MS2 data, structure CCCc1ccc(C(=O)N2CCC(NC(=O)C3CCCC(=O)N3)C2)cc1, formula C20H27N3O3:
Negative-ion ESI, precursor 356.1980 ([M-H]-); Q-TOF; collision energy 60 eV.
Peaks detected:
[69.0356:2] "C4H5O-"
[81.0343:2] "C5H5O-"
[96.0453:100] "C5H6NO-"
[98.0607:18] "C5H8NO-"
[108.0455:3] "C6H6NO-"
[119.0866:5] "C9H11-"
[123.0564:5] "C6H7N2O-"
[124.0396:5] "C6H6NO2-"
[125.0481:4] "C6H7NO2-"
[140.0709:18] "C7H10NO2-"
[141.0664:7] "C6H9N2O2-"
[162.0925:6] "C10H12NO-"
[181.0985:10] "C9H13N2O2-"
